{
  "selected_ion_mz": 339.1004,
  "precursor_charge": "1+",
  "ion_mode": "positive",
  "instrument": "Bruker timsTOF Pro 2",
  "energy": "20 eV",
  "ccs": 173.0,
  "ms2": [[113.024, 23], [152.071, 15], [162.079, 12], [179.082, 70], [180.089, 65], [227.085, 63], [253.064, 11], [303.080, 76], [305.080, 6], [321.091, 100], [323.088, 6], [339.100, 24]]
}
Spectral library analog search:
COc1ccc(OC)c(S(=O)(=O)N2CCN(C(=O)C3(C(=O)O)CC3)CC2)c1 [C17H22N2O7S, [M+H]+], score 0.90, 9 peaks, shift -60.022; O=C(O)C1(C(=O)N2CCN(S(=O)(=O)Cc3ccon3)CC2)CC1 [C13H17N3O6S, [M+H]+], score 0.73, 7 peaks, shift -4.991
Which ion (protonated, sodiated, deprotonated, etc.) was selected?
[M+H]+
Which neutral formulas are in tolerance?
C18H14F4O2 (+0.4 ppm), C9H19N6O4PS (+1.5 ppm), C15H18N2O5S (-1.5 ppm), C10H17Cl2FN8 (-1.8 ppm), C20H15FO4 (-6.8 ppm); 91 CHNOPSFCl formulas within 10 ppm
Best-fit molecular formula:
C15H18N2O5S
Write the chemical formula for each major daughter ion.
321.091 C15H17N2O4S+, 303.080 C15H15N2O3S+, 179.082 C9H11N2O2+
Substructure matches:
carboxylic acid, amide, sulfonamide, benzene ring, piperazine
Identify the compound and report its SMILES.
O=S(=O)(c1ccccc1)N1CCN(C(=O)C2(C(=O)O)CC2)CC1
Which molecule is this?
1-[4-(benzenesulfonyl)piperazine-1-carbonyl]cyclopropane-1-carboxylic acid
